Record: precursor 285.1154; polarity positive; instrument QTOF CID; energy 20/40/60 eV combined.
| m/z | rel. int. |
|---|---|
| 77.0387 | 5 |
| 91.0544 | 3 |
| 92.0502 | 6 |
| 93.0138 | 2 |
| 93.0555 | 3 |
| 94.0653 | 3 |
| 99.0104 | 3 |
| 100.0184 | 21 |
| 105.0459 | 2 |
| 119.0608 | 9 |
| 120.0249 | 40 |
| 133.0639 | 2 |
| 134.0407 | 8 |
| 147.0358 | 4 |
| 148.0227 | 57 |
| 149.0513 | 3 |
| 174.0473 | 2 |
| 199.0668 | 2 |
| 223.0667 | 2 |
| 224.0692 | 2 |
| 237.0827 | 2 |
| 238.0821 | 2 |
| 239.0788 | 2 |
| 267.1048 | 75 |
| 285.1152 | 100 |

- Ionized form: [M+H]+
- Molecular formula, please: C15H13FN4O
- Functional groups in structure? amide; nitrile; benzene ring; pyrazole; aryl fluoride
- Tentative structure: Cc1c(C2CC2)n[nH]c1NC(=O)c1ccc(F)c(C#N)c1
